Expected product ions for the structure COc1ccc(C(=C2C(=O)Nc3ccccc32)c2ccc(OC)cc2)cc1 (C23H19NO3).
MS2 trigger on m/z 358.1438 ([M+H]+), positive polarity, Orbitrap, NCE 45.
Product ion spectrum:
250.0869/100|235.0635/29|207.0685/25
222.0921/17|219.0686/13|195.0809/9
358.1442/5
